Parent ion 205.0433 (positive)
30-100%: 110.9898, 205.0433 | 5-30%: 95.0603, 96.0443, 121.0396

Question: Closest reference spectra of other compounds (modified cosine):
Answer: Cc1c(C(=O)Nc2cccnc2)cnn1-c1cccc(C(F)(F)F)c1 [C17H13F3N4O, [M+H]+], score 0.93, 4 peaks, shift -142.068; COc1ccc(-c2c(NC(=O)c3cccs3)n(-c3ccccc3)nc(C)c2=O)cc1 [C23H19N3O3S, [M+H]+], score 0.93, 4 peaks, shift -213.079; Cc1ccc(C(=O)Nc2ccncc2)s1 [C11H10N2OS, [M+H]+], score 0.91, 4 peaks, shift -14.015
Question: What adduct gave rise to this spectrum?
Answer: [M+H]+
Question: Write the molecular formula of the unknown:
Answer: C10H8N2OS
Question: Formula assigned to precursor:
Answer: C10H9N2OS+
Question: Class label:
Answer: Organoheterocyclic compounds > Thiophenes > Thiophene carboxylic acids and derivatives
Question: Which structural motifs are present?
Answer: amide, pyridine, thiophene
Question: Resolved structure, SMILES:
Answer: O=C(Nc1cccnc1)c1cccs1
Question: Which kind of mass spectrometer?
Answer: Orbitrap ID-X, MSn scans merged into one pseudo-MS2
Question: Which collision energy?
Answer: stepped or merged NCE 15/20/40/60
